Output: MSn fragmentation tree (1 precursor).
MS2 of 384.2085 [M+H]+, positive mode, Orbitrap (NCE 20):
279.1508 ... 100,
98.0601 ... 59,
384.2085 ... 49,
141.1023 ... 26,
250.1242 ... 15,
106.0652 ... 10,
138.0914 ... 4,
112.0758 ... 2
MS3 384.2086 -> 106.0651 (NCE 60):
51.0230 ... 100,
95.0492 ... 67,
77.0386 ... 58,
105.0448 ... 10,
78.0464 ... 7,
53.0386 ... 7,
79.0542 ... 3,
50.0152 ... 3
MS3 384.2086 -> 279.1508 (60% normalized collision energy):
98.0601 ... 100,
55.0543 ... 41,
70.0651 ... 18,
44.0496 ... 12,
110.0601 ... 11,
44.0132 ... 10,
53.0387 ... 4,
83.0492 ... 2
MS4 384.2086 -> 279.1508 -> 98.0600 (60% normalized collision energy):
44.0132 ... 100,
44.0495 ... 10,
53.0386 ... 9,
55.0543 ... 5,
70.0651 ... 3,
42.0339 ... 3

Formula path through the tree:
C22H27FN3O2+ -(C15H19FN2O2)-> C7H8N+
C22H27FN3O2+ -(C7H7N)-> C15H20FN2O2+ -(C10H12FNO)-> C5H8NO+
1. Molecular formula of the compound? C22H26FN3O2
2. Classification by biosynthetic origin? Alkaloids > Tryptophan alkaloids > Carboline alkaloids
3. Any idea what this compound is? Spiramide
4. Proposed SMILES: O=C1NCN(c2ccccc2)C12CCN(CCCOc1ccc(F)cc1)CC2
